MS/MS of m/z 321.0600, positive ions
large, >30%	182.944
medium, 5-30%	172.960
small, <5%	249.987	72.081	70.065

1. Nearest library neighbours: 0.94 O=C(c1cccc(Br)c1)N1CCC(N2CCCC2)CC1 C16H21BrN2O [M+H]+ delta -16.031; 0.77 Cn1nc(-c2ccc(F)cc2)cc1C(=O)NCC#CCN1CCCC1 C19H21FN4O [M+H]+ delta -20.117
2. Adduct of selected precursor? [M+H]+
3. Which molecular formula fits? C15H17BrN2O
4. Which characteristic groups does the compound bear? amide, tertiary amine, benzene ring, pyrrolidine, aryl bromide, alkyne
5. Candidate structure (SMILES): O=C(NCC#CCN1CCCC1)c1ccc(Br)cc1
6. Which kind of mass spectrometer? Orbitrap ID-X
7. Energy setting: NCE 60%
